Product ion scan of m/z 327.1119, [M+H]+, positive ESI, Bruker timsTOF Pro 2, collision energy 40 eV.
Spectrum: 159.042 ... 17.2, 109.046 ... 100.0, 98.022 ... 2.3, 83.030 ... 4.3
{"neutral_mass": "326.1042", "candidate_formulas": "C16H15ClN6 (-0.1 ppm), C16H14F4N2O (+1.2 ppm), C14H19N2O5P (+4.5 ppm); 64 CHNOPSFCl formulas within 10 ppm", "formula": "C16H14F4N2O", "precursor_ion": "C16H15F4N2O+", "groups": "urea, benzene ring, trifluoromethyl, aryl fluoride", "smiles": "O=C(NCc1ccccc1F)NC(c1ccccc1)C(F)(F)F"}
